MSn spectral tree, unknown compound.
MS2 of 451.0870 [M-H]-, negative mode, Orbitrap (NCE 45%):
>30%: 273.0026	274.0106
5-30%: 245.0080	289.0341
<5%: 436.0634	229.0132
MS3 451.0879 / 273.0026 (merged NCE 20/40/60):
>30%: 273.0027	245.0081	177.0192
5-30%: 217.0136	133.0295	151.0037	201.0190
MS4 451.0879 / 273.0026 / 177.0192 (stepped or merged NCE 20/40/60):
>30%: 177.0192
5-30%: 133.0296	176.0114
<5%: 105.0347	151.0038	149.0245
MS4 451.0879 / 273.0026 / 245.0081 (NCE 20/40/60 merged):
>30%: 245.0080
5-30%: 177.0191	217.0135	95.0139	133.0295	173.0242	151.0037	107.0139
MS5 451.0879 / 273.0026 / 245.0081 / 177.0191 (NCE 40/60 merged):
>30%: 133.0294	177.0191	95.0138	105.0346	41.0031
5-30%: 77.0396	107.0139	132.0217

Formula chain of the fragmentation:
C20H19O12-, minus C7H14O5 gives C13H5O7-, minus CO gives C12H5O6-
{"formula": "C20H20O12", "class": "1-benzopyrans", "smiles": "COc1c(OC2OC(CO)C(O)C(O)C2O)cc(O)c2c(=O)c3c(O)ccc(O)c3oc12"}
